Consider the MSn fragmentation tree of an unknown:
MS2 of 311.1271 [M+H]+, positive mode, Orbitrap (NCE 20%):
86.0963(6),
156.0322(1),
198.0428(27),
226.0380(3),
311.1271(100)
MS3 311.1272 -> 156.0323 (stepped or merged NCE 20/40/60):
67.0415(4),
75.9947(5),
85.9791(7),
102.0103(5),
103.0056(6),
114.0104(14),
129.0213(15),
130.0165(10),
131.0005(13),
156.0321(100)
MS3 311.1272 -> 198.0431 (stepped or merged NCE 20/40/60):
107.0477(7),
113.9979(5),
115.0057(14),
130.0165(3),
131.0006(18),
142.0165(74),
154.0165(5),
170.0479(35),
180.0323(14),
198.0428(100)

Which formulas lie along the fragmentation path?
C14H20ClN4O2+ -(C8H13NO2)-> C6H7ClN3+
C14H20ClN4O2+ -(C6H11NO)-> C8H9ClN3O+
Q: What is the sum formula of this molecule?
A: C14H19ClN4O2
Q: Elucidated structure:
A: O=C(C1CN(c2ncc(Cl)cn2)CCO1)N1CCCCC1
